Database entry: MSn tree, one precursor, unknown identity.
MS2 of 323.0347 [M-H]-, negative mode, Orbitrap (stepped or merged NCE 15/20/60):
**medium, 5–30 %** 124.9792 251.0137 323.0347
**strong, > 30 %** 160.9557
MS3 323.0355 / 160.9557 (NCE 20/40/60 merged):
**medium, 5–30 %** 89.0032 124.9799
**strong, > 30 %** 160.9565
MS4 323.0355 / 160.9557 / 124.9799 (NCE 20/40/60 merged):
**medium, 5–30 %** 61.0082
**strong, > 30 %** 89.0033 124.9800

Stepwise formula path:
C15H13Cl2N2O2-, minus C9H10N2O gives C6H3Cl2O-, minus ClH gives C6H2ClO-
Give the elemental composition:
C15H14Cl2N2O2
Which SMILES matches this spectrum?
CC(Oc1ccc(Cl)cc1Cl)C(=O)NCc1ccncc1
